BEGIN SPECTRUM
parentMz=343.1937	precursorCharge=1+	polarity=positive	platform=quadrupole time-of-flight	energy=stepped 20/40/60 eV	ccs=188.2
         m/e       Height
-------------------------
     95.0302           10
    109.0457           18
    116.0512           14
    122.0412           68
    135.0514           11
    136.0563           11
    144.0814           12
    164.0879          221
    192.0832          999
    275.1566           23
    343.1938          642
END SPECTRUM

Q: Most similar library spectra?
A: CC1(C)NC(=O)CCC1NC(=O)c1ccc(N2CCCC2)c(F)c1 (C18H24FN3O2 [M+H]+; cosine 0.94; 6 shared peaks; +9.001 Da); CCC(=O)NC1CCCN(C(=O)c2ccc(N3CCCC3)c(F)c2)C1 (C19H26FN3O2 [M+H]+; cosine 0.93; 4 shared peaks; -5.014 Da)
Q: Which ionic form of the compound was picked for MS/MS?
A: [M+H]+
Q: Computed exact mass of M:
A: 342.1856
Q: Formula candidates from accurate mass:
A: C19H23FN4O (+2.4 ppm), C11H27FN6O3S (+4.3 ppm), C18H31ClN2S (-9.4 ppm); 41 CHNOPSFCl formulas within 10 ppm
Q: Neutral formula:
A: C19H23FN4O
Q: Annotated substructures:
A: amide, aniline nitrogen, benzene ring, pyrrolidine, imidazole, aryl fluoride
Q: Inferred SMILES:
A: c1cn(C2CCCC2NC(=O)c2ccc(N3CCCC3)c(F)c2)cn1
Q: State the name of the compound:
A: 3-fluoro-N-[2-(1H-imidazol-1-yl)cyclopentyl]-4-(pyrrolidin-1-yl)benzamide
